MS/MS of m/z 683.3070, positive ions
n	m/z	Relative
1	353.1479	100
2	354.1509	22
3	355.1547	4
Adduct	[2M+Na]+
Formula	C18H22N2O4
Precursor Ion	C36H44N4NaO8+
Fragments	353.1479 C18H22N2NaO4+
Instrument	Bruker timsTOF Pro 2
Collision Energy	40 eV
Ccs	256.4
